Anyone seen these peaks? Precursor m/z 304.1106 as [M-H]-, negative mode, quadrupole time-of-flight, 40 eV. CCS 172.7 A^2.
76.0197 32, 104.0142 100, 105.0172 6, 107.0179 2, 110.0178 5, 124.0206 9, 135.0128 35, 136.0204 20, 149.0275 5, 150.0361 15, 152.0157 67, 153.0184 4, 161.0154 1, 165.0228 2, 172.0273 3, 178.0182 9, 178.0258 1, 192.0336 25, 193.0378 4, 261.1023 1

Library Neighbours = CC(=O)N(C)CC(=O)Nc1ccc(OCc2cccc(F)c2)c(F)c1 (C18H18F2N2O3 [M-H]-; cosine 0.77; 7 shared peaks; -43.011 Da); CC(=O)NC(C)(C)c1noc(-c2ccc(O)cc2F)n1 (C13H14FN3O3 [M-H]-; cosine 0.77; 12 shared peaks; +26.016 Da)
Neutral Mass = 305.1176
Formula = C15H16FN3O3
Fragments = 192.0336 C9H5FN2O2-; 178.0182 C8H3FN2O2-
Smiles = O=C(Cc1noc(-c2ccc(O)cc2F)n1)NC1CCCC1
